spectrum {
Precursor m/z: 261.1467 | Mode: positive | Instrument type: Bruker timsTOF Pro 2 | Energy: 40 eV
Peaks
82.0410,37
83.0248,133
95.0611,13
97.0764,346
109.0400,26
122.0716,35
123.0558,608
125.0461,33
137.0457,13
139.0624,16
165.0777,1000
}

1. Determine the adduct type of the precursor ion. [M+H]+
2. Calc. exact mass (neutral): 260.1386
3. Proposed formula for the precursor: C12H17N6O+
4. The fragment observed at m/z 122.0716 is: C6H8N3+
5. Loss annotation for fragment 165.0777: C5H8N2
6. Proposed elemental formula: C12H16N6O
7. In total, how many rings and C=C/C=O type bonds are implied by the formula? 8
8. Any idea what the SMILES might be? Cc1cc(C(=O)Nc2nnc(C3CC3)n2C)n(C)n1
